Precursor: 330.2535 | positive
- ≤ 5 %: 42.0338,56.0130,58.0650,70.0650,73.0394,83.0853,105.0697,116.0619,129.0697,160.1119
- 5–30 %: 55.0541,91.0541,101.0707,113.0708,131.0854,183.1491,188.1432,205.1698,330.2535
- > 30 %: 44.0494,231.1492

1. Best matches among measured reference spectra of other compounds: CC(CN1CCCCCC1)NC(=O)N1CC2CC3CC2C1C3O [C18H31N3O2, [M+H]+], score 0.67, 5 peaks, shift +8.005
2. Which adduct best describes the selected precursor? [M+H]+
3. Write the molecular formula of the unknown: C20H31N3O
4. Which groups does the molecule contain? tertiary amine; urea; benzene ring; pyrrolidine
5. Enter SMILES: N1(CCCNC(=O)NC2CCCCC2)CCC(c2ccccc2)C1
6. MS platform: Orbitrap ID-X, MSn scans merged into one pseudo-MS2
7. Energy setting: stepped or merged NCE 20/30/40/60
